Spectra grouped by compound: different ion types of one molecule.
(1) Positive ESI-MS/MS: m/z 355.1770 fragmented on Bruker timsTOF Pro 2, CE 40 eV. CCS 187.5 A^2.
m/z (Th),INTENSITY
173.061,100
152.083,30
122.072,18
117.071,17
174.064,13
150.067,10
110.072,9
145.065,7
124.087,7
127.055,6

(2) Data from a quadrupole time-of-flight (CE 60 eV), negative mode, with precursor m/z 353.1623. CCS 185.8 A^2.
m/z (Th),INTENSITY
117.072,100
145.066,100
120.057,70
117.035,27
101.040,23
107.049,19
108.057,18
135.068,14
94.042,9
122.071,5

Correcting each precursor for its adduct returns 354.1697 from 355.1770 as [M+H]+, 354.1696 from 353.1623 as [M-H]-.
Q: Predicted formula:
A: C19H22N4O3
Q: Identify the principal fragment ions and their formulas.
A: from the [M+H]+ precursor, 173.061 C11H9O2+; 152.083 C7H10N3O+; 150.067 C7H8N3O+; 122.072 C6H8N3+; 117.071 C9H9+
Q: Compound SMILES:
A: c1(C(=O)N(C)CC2OCCC2c2ncn[nH]2)oc2ccccc2c1CC
